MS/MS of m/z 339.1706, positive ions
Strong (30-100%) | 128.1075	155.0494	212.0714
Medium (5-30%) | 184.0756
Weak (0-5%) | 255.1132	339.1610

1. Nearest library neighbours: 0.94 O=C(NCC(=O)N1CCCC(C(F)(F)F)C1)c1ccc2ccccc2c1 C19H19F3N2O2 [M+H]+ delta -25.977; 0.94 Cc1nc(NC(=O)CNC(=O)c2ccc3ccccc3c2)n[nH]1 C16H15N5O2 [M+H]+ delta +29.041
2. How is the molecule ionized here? [M+H]+
3. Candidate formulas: C20H22N2O3 (+0.8 ppm), C17H32Cl2S (+9.3 ppm), C12H23FN4O6 (+9.3 ppm); 45 CHNOPSFCl formulas within 10 ppm
4. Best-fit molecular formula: C20H22N2O3
5. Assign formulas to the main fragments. 212.0714 C13H10NO2+, 155.0494 C11H7O+, 128.1075 C7H14NO+
6. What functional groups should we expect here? amide, benzene ring, morpholine
7. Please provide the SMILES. O=C(NCC(=O)N1CCOCC12CCC2)c1ccc2ccccc2c1
8. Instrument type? Bruker timsTOF Pro 2
9. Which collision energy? 20 eV
10. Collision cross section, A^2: 261.2
